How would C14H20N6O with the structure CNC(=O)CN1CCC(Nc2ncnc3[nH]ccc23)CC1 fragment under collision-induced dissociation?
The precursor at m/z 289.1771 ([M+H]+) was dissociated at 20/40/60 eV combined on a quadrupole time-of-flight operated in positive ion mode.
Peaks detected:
strong (>30%): 96.081 [C6H10N+] 289.178 [C14H21N6O+]
medium (5-30%): 84.081 [C5H10N+] 101.071 [C4H9N2O+] 118.041 [C6H4N3+] 135.067 [C6H7N4+] 155.119 [C8H15N2O+] 173.083 [C9H9N4+] 187.098 [C10H11N4+] 201.114 [C11H13N4+]
weak (<5%): 124.076 [C7H10NO+] 230.141 [C12H16N5+]
Collision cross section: 164.8
